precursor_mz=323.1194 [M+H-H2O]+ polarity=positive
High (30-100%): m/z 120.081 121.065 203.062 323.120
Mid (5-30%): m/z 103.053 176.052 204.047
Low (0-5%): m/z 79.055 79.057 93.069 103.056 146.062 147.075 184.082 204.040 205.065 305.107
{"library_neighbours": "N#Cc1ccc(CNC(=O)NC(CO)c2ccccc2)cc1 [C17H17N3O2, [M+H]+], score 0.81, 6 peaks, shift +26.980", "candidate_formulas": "C11H19ClF2N6O2 (+0.2 ppm), C19H17FN2O3 (+1.1 ppm), C15H21F4O2P (+3.4 ppm); 69 CHNOPSFCl formulas within 10 ppm", "formula": "C19H17FN2O3", "fragments": "204.047 C11H7FNO2+; 203.062 C11H8FN2O+; 176.052 C10H7FNO+; 121.065 C8H9O+; 120.081 C8H10N+", "groups": "amide, alcohol, benzene ring, aryl fluoride", "name": "2-[2-(4-fluorophenyl)-1,3-oxazol-4-yl]-N-(2-hydroxy-1-phenylethyl)acetamide", "smiles": "c1cccc(C(CO)NC(=O)Cc2coc(-c3ccc(F)cc3)n2)c1", "instrument": "Bruker timsTOF Pro 2", "collision_energy": "20 eV", "ccs": "173.6"}
